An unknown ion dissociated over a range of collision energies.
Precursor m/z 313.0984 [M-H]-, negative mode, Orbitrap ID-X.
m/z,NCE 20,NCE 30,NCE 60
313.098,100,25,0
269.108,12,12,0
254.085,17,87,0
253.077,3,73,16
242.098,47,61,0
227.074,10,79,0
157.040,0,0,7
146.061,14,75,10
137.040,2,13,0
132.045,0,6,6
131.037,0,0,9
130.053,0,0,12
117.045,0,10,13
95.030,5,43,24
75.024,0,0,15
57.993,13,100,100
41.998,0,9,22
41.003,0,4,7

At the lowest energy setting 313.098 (C17H14FN2O3-) is the base peak; at the highest, 57.993 (CNO2-) is.
1. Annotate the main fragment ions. 269.108 C16H14FN2O-; 254.085 C15H11FN2O-; 253.077 C15H10FN2O-; 242.098 C15H13FNO-; 130.053 C8H6N2-; 117.045 C7H5N2-; 95.030 C6H4F-; 75.024 C6H3-
2. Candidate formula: C17H15FN2O3
3. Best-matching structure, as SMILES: Cn1cc(C=CC(=O)c2cccc(F)c2)cc1C=CC(=O)NO
